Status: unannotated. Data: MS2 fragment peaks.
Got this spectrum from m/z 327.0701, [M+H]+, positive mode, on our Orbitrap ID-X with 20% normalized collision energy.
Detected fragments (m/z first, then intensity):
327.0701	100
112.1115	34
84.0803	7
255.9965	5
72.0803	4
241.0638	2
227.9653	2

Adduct [M+H]+ -> M = 327.0701 - 1.0073 = 326.0628 Da
The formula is C14H19BrN2O2 (-0.5 ppm, RDBE 6).
Explaining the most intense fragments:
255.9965 C10H11BrNO2+, loss of pyrrolidine (C4H9N)
112.1115 C7H14N+, loss of C7H6BrNO2
84.0803 C5H10N+, loss of C9H10BrNO2
72.0803 C4H10N+, loss of C10H10BrNO2
It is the C14H19BrN2O2 compound drawn as O=C(O)c1cc(Br)cc(NCCCN2CCCC2)c1.
